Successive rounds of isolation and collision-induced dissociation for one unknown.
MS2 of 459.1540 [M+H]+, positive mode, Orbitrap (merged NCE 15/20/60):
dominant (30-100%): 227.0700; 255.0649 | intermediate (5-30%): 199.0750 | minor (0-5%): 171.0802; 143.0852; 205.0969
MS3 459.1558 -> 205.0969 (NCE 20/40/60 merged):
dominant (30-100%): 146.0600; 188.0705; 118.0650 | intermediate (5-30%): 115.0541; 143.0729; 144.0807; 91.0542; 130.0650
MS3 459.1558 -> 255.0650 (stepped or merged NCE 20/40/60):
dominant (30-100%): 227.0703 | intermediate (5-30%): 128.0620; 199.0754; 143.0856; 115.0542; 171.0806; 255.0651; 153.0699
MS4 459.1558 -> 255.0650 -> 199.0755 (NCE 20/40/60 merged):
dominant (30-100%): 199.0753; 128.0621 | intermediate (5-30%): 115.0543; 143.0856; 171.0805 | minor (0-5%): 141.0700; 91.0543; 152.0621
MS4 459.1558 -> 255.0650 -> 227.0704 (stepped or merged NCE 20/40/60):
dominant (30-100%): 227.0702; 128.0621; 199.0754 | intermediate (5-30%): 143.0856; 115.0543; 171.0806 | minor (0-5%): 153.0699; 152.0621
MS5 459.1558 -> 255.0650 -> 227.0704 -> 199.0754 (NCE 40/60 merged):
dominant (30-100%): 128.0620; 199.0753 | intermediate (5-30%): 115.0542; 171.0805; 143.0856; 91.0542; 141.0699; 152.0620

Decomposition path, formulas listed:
C26H23N2O6+ -(C15H10O4)-> C11H13N2O2+
C26H23N2O6+ -(C11H12N2O2)-> C15H11O4+ -(C2O2)-> C13H11O2+
C26H23N2O6+ -(C11H12N2O2)-> C15H11O4+ -(CO)-> C14H11O3+ -(CO)-> C13H11O2+
1. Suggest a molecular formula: C26H22N2O6
2. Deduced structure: Cc1coc2cc3oc(=O)c(CC(=O)NC(Cc4c[nH]c5ccccc45)C(=O)O)c(C)c3cc12
3. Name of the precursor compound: EiM07-29544
